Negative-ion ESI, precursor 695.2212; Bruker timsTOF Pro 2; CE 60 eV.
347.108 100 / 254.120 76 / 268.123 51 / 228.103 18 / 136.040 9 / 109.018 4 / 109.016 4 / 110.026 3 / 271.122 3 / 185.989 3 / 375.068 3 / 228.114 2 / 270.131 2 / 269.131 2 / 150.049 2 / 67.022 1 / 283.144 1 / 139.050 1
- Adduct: [2M-H]-
- Neutral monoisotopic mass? 348.1144
- Based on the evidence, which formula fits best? C17H20N2O4S
- Assigned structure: C1(c2ccccc2C)CCN(C(=O)c2coc(S(=O)(=O)NC)c2)C1
